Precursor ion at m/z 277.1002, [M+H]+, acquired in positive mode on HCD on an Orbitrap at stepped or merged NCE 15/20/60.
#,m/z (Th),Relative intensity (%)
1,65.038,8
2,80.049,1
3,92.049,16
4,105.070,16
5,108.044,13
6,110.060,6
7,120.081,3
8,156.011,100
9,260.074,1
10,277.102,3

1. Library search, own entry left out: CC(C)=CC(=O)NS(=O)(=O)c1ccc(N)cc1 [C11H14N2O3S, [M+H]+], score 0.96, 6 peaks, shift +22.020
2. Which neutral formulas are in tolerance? C11H20ClF3S (+1.0 ppm), C14H16N2O2S (-1.2 ppm), C6H18ClFN6OS (-2.2 ppm), C7H16N8S2 (-3.7 ppm), C9H19F3N2S2 (-4.5 ppm); 20 CHNOPSFCl formulas within 5 ppm
3. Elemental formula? C14H16N2O2S
4. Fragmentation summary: 156.011 C6H6NO2S+, 120.081 C8H10N+, 105.070 C8H9+, 92.049 C6H6N+
5. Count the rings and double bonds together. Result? 8
6. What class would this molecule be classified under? Benzenesulfonamides
7. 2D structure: c1cc(N)ccc1S(=O)(=O)NCCc1ccccc1
